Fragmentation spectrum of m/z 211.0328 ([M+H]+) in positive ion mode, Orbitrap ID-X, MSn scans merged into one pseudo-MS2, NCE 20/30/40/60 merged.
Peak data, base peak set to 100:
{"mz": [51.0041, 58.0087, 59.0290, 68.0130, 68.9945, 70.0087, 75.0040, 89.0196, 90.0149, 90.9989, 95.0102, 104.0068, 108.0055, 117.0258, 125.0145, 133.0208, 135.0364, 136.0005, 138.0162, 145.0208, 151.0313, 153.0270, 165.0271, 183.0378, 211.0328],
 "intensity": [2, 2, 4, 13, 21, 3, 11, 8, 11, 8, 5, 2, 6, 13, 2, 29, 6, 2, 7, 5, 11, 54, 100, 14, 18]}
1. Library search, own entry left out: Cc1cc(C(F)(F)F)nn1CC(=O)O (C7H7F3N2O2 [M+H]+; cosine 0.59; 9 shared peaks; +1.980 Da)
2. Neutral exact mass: 210.0252
3. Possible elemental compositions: C6H5F3N2O3 (+1.4 ppm), C11H8ClFO (+3.6 ppm), C10H8FO2P (+4.4 ppm); 7 CHNOPSFCl formulas within 5 ppm
4. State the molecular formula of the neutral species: C6H5F3N2O3
5. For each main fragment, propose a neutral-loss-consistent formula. 183.0378 C5H6F3N2O2+; 165.0271 C5H4F3N2O+; 153.0270 C4H4F3N2O+; 133.0208 C4H3F2N2O+; 117.0258 C4H3F2N2+; 90.0149 C3H2F2N+; 68.9945 CF3+; 68.0130 C3H2NO+
6. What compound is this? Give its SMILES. FC(F)(F)C1=NN(CC(=O)O)C(=O)C1
